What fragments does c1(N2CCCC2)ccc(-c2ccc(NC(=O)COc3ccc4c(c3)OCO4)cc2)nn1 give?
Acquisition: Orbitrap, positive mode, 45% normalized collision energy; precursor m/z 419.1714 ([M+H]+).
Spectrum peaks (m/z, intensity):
{"mz": [239.1415,240.1368,241.1446,281.1396,419.1707], "intensity": [16,12,3,100,5], "assignment": ["","","C14H17N4+","C16H17N4O+","C23H23N4O4+"]}
